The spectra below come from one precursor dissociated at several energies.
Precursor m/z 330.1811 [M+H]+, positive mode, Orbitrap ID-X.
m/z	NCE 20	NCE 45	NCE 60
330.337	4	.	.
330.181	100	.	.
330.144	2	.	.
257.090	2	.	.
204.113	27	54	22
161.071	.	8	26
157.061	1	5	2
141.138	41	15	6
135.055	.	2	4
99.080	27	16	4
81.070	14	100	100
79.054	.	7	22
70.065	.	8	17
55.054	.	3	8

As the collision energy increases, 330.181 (C18H24N3O3+) gives way to 81.070 (C6H9+) as the dominant ion.
Which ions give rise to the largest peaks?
204.113 C11H14N3O+, 161.071 C9H9N2O+, 141.138 C8H17N2+, 99.080 C6H11O+, 81.070 C6H9+, 79.054 C6H7+, 70.065 C4H8N+
Suggest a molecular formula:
C18H23N3O3
Structure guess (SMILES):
CC1(C)CCC(C(=O)N2CCN(c3nc4ccccc4o3)CC2)O1
